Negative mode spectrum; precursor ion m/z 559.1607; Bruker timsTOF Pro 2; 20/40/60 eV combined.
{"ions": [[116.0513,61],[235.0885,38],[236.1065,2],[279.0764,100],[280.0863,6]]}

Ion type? [2M-H]-. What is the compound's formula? C16H12N2O3. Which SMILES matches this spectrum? O=C(O)c1cccc(NC(=O)c2ccc3[nH]ccc3c2)c1. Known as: 3-(1H-indole-5-amido)benzoic acid.
